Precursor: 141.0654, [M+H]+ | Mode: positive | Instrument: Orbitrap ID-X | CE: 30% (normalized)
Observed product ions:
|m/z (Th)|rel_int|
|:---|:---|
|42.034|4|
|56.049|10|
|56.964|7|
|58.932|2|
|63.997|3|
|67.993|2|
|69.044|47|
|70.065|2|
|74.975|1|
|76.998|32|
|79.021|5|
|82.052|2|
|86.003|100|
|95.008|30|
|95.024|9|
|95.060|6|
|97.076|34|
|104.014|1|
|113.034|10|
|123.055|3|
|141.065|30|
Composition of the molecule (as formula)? C6H8N2O2. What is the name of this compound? 5-ethyl-1H-pyrazole-4-carboxylic acid. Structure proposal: CCc1[nH]ncc1C(=O)O.
